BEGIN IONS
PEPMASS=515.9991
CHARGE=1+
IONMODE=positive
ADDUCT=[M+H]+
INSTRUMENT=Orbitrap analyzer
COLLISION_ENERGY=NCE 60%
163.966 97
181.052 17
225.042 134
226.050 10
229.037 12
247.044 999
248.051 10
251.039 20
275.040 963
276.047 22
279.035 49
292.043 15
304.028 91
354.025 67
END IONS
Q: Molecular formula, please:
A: C20H13Cl2F2N3O5S
Q: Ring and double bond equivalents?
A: 14
Q: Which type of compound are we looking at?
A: Dibenzofurans
Q: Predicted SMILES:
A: CS(=O)(=O)Nc1ccc2oc3c(OC(F)F)ccc(C(=O)Nc4c(Cl)cncc4Cl)c3c2c1
Q: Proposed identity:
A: Oglemilast
